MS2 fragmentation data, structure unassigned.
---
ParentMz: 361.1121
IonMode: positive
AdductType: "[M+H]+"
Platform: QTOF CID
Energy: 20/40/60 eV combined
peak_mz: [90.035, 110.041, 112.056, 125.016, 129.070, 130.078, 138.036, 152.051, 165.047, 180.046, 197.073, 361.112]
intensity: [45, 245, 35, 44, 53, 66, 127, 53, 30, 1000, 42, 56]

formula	C19H18ClFN2O2
smiles	CC(=O)Nc1cc(C(=O)NCC2(c3cccc(Cl)c3)CC2)ccc1F
